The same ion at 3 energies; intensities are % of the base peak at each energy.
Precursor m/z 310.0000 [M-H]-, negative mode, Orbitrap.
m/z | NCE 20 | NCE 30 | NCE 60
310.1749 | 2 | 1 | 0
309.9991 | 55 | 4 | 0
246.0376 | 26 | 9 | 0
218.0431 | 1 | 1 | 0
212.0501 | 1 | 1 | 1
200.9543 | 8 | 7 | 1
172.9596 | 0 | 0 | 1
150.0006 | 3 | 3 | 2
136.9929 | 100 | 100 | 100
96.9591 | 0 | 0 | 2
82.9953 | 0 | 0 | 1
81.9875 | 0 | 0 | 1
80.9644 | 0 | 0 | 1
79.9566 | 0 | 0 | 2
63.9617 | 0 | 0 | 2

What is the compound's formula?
C13H10FNO3S2
Best-matching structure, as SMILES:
O=C1CS(=O)(=O)N(Cc2cccc(F)c2)c2ccsc21
